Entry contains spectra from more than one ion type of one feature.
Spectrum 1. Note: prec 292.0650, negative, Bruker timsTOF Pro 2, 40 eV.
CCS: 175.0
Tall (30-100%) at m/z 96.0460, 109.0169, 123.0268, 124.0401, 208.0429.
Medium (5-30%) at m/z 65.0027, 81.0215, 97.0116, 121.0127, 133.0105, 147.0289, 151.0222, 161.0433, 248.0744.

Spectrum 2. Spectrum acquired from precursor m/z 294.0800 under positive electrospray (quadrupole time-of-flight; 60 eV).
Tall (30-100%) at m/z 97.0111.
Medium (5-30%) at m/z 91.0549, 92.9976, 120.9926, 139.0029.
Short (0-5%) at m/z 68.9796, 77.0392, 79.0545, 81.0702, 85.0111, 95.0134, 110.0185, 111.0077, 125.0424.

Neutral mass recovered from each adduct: 293.0723 from 292.0650 as [M-H]-; 293.0727 from 294.0800 as [M+H]+.
Determine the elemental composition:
C14H15NO4S
What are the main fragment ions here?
from the [M+H]+ precursor, 139.0029 C6H3O4+; 120.9926 C6HO3+; 97.0111 C5H5S+; 92.9976 C5HO2+
Can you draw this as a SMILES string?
CC(Cc1ccsc1)N(C)C(=O)c1cc(C(=O)O)co1
Which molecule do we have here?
5-{methyl[1-(thiophen-3-yl)propan-2-yl]carbamoyl}furan-3-carboxylic acid
